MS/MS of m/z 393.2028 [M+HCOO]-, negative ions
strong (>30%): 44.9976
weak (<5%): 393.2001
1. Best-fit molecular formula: C19H28N2O4
2. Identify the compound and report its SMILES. c1(OC)ccc(C2(CNC(=O)NC3CCOCC3)CCOCC2)cc1
3. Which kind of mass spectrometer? Orbitrap ID-X
4. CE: merged NCE 15/20/60
